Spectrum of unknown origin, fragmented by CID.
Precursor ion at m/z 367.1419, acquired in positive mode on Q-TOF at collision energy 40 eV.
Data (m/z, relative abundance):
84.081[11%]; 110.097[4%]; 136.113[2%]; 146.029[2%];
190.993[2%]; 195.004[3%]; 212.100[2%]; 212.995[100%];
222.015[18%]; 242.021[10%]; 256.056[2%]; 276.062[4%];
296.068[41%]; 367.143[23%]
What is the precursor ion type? [M+H]+. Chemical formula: C14H21F3N4O2S. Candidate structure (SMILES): Cn1cc(S(=O)(=O)N2CCCC2CN2CCCC2)c(C(F)(F)F)n1. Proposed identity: 1-methyl-4-({2-[(pyrrolidin-1-yl)methyl]pyrrolidin-1-yl}sulfonyl)-3-(trifluoromethyl)-1H-pyrazole.
